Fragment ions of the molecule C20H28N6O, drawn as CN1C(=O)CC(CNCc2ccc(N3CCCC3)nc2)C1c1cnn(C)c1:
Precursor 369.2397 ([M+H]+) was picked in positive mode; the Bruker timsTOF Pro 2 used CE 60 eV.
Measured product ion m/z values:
Large (> 30 %): 161.108 [C10H13N2+]; 133.077 [C8H9N2+] | Medium (5–30 %): 106.066 [C7H8N+]; 134.091; 107.063; 132.075; 118.065 [C8H8N+]; 119.063; 149.108 [C9H13N2+] | Small (≤ 5 %): 92.050 [C6H6N+]; 147.092 [C9H11N2+]
